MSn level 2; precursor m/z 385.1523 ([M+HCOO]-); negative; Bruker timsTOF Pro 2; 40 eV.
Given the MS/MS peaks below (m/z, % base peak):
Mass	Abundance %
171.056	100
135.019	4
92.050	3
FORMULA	C18H20N4O3
SMILES	NC(=O)CN(C(=O)c1ccc(=O)n(-c2ccccc2)n1)C1CCCC1
